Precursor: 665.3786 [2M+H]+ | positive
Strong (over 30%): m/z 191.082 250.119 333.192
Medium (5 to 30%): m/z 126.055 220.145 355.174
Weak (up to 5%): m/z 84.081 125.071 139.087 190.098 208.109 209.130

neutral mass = 332.1848
formula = C17H24N4O3
diagnostic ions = 84.081 = tetrahydropyridinium (piperidine type)
smiles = CC(=O)N1CC(C(=O)N2CCCCC2c2nnc(C3CCC3)o2)C1
instrument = Bruker timsTOF Pro 2
collision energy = stepped 20/40/60 eV
ccs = 250.0
